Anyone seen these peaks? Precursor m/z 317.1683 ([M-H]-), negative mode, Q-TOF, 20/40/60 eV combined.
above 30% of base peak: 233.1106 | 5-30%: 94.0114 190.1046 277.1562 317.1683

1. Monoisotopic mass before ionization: 318.1755
2. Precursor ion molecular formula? C15H23F2N2O3-
3. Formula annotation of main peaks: 277.1562 C15H21N2O3-, 233.1106 C10H15F2N2O2-, 190.1046 C9H14F2NO-, 94.0114 C2H2F2NO-
4. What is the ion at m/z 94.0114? C2H2F2NO-
5. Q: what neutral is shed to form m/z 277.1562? F2H2
6. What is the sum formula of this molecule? C15H24F2N2O3
7. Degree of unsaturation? 4
8. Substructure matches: amide; alcohol
9. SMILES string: C(=O)(N1CCCC(CC(N)=O)CC1)C(F)(F)C1(O)CCCC1
10. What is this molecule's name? 2-{1-[2,2-difluoro-2-(1-hydroxycyclopentyl)acetyl]azepan-4-yl}acetamide
